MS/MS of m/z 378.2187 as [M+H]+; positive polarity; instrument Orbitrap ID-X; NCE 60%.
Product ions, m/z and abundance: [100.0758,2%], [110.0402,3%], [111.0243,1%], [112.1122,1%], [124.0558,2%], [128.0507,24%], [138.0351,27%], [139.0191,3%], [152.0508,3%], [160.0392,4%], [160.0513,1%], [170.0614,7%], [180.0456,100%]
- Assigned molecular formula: C20H28FN3O3
- Elucidated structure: CC(=O)Nc1cc(C(=O)N2CCC(CCN3CCOCC3)CC2)ccc1F
